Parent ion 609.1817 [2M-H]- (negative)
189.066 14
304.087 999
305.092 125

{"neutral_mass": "305.0946", "formula": "C13H15N5O2S", "fragments": "304.087 C13H14N5O2S-", "rdbe": "9", "instrument": "Bruker timsTOF Pro 2", "collision_energy": "20 eV", "ccs": "237.5"}
